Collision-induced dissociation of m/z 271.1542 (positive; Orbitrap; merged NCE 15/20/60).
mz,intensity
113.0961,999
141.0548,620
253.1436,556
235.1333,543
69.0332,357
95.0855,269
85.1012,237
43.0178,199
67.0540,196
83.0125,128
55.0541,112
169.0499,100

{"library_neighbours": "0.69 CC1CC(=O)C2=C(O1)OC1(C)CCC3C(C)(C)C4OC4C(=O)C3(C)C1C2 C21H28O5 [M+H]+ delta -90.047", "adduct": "[M+H]+", "formula": "C14H22O5", "fragments": "253.1436 C14H21O4+, 141.0548 C7H9O3+, 113.0961 C7H13O+", "class": "Pyrans / Pyranones and derivatives", "smiles": "Cc1c(O)cc(CC(O)C(C)C(O)C(C)C)oc1=O"}
